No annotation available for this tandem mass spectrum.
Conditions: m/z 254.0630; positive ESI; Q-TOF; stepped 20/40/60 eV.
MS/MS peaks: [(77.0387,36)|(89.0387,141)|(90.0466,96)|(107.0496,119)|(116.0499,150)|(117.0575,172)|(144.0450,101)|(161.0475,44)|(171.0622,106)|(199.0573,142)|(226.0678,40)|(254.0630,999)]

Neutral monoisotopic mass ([M+H]+): 254.0630 - 1.0073 = 253.0557 Da
The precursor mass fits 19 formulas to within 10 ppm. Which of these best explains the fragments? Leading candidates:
C15H11NOS -1.6 ppm, 83%
C12H9F2NO3 +2.7 ppm, 100%
C12H12FNO2S -6.1 ppm, 75%
C6H10F2N5O2P +6.7 ppm, 78%
C15H8FNO2 +7.2 ppm, 78%
Peak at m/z 161.0475: consistent with C9H7NO2+ from C12H9F2NO3, impossible for C15H11NOS.
Note: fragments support C12H9F2NO3 best. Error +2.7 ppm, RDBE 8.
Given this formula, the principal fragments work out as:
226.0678 C11H10F2NO2+, loss of carbon monoxide (CO)
161.0475 C9H7NO2+, loss of C3H3F2O
117.0575 C8H7N+, loss of C4H3F2O3
116.0499 C8H6N+, loss of C4H4F2O3
107.0496 C7H7O+, loss of C5H3F2NO2
90.0466 C7H6+, loss of C5H4F2NO3
89.0387 C7H5+, loss of C5H5F2NO3
77.0387 C6H5+, loss of C6H5F2NO3; phenyl
Q: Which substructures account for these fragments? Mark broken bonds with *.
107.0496 *C(=O)c1ccc(*)cc1
77.0387 *c1ccc(*)cc1
The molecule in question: 2,2-difluoroethyl 4-(1,3-oxazol-5-yl)benzoate (C12H9F2NO3), SMILES O=C(OCC(F)F)c1ccc(-c2cnco2)cc1.
